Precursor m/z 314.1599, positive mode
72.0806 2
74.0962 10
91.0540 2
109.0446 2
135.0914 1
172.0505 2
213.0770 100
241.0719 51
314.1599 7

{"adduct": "[M+H]+", "formula": "C16H19N5O2", "smiles": "CCN(CC)C(=O)Cn1c(=O)c2nnc(C)n2c2ccccc21", "instrument": "Orbitrap ID-X", "collision_energy": "NCE 30"}
